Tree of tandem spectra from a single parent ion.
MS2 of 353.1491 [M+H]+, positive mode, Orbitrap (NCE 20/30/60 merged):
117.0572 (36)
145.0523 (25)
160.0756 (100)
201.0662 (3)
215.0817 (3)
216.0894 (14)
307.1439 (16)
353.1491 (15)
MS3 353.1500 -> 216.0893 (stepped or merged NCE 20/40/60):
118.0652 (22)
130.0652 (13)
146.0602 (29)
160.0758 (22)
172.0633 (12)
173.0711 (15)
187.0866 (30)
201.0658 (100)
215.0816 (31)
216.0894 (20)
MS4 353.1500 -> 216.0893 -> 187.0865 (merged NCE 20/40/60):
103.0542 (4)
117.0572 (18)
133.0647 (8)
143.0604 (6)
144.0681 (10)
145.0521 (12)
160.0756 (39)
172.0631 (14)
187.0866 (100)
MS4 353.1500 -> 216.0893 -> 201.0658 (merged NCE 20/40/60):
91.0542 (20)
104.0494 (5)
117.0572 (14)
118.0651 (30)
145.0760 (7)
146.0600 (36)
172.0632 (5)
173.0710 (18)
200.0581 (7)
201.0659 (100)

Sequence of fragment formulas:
C20H21N2O4+ -(C8H9O2)-> C12H12N2O2+ -(CHO)-> C11H11N2O+
C20H21N2O4+ -(C8H9O2)-> C12H12N2O2+ -(CH3)-> C11H9N2O2+
formula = C20H20N2O4
smiles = COc1ccc2c(ccn2CC(=O)NC(Cc2ccccc2)C(=O)O)c1
